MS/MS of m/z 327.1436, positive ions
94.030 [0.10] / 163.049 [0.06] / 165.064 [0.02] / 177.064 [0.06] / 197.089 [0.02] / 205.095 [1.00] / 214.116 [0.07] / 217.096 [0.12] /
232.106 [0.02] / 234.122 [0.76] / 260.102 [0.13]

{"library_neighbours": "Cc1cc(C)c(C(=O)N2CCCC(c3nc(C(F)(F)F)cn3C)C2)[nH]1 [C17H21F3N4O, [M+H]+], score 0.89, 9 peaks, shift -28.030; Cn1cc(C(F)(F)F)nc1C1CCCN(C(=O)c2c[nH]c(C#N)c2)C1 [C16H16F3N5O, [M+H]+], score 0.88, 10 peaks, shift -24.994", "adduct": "[M+H]+", "formula": "C15H17F3N4O", "name": "3-[1-methyl-4-(trifluoromethyl)-1H-imidazol-2-yl]-1-(1H-pyrrole-2-carbonyl)piperidine", "smiles": "Cn1cc(C(F)(F)F)nc1C1CCCN(C(=O)c2ccc[nH]2)C1", "instrument": "Bruker timsTOF Pro 2", "collision_energy": "40 eV", "ccs": "167.8"}
